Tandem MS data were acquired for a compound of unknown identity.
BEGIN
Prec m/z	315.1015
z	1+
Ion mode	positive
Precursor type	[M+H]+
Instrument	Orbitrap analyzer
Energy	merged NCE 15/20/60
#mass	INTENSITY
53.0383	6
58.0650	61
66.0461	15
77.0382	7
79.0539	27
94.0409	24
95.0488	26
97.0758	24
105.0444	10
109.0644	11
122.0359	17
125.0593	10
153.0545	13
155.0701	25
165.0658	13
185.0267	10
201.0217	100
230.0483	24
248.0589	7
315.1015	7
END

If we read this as [M+H]+, the neutral should be 315.1015 - 1.0073 = 314.0942 Da.
With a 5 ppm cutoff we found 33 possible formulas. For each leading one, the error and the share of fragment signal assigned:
C11H12F2N6O3 +1.0 ppm, 100%
C13H18N2O5S +1.8 ppm, 100%
C16H15ClN4O +2.5 ppm, 89%
C15H15N4O2P +3.1 ppm, 91%
C14H11FN6O2 +4.7 ppm, 91%
The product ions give C13H18N2O5S and C11H12F2N6O3 the same support; formula: C13H18N2O5S (+1.8 ppm, RDBE 6).
Sub-formulas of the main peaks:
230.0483 C9H12NO4S+, loss of C4H7NO
201.0217 C8H9O4S+, loss of C5H10N2O
122.0359 C7H6O2+, loss of C6H13N2O3S
109.0644 C7H9O+, loss of C6H10N2O4S
97.0758 C5H9N2+, loss of C8H10O5S
95.0488 C6H7O+, loss of C7H12N2O4S
94.0409 C6H6O+, loss of C7H13N2O4S
79.0539 C6H7+, loss of C7H12N2O5S
58.0650 C3H8N+, loss of C10H11NO5S
Answer: C13H18N2O5S, COc1ccc(S(=O)(=O)NCC(=O)NC2CC2)cc1OC
